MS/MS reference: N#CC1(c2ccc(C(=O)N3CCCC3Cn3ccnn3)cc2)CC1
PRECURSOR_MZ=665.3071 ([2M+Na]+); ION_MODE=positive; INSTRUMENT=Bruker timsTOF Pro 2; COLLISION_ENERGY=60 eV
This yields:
92.050 9
161.083 7
162.104 10
253.134 28
344.148 100
